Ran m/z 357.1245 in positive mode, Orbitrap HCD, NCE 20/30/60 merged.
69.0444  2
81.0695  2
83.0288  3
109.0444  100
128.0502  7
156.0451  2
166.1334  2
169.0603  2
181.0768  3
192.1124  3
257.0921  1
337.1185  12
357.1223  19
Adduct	[M+H]+
Formula	C19H17FN2O4
Neutral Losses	FH (hydrogen fluoride) to 337.1185
Groups	amide; benzene ring; pyridine; furan; aryl fluoride
Smiles	O(Cc1ccc(F)cc1)c1cn(C)c(C(=O)NCc2ccco2)cc1=O
